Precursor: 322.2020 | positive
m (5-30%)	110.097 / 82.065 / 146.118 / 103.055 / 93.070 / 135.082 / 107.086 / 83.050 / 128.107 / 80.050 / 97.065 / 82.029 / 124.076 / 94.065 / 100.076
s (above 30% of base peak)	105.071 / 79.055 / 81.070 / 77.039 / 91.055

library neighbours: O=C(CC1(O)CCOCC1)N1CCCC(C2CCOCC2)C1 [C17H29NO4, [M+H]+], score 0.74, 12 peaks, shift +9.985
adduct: [M+H]+
neutral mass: 321.1940
candidate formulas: C18H27NO4 (+2.2 ppm), C13H28ClN5O2 (+4.9 ppm), C15H31NO4S (-8.3 ppm); 16 CHNOPSFCl formulas within 10 ppm
formula: C18H27NO4
fragments: 105.071 C8H9+; 91.055 C7H7+; 81.070 C6H9+; 79.055 C6H7+; 77.039 C6H5+
smiles: Cc1ccc(OCCC(=O)N2CC(CO)C(CCO)C2)cc1C
instrument: Bruker timsTOF Pro 2
collision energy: 60 eV
ccs: 186.4
